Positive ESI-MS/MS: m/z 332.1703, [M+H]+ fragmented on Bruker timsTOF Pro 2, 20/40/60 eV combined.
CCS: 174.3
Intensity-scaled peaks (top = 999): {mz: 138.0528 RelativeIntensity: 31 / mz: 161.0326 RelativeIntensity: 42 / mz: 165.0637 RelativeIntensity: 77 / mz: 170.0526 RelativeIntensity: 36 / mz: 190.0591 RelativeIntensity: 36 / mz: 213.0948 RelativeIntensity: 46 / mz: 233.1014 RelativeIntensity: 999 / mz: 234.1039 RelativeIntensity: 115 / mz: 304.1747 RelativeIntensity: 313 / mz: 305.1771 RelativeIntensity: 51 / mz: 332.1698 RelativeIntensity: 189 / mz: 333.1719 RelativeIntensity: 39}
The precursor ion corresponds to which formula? C14H21F3N5O+
Which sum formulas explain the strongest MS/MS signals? 304.1747 C13H21F3N5+; 233.1014 C9H12F3N4+; 213.0948 C9H11F2N4+; 190.0591 C7H7F3N3+; 170.0526 C7H6F2N3+; 161.0326 C6H4F3N2+
What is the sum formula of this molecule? C14H20F3N5O
In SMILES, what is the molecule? CCCC1C(=O)NCCN1c1nc(N(C)C)cc(C(F)(F)F)n1
What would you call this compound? 4-[4-(dimethylamino)-6-(trifluoromethyl)pyrimidin-2-yl]-3-propylpiperazin-2-one
